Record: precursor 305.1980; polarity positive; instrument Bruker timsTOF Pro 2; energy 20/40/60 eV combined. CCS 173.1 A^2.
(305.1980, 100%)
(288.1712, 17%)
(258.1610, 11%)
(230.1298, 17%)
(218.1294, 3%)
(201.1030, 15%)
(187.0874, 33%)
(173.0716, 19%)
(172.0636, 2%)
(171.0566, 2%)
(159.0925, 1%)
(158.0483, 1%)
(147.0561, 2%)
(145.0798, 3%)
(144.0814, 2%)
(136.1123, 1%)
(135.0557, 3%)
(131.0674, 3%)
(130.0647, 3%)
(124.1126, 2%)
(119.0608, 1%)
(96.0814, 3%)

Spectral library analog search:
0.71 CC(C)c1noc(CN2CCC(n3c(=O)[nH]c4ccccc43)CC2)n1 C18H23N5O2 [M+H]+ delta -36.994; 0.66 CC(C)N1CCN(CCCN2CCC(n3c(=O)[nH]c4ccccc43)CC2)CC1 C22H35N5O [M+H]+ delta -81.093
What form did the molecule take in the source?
[M+H]+
Exact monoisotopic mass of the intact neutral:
304.1899
Possible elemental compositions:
C16H24N4O2 (+2.6 ppm), C15H29ClN2O2 (-3.4 ppm), C9H21FN10O (+7.7 ppm), C11H22F2N8 (-9.3 ppm); 12 CHNOPSFCl formulas within 10 ppm
Identify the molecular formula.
C16H24N4O2
Report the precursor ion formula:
C16H25N4O2+
Peak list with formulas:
288.1712 C16H22N3O2+, 187.0874 C11H11N2O+, 173.0716 C10H9N2O+
Q: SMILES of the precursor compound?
CC(O)(CN)CN1CCC(n2c(=O)[nH]c3ccccc32)CC1
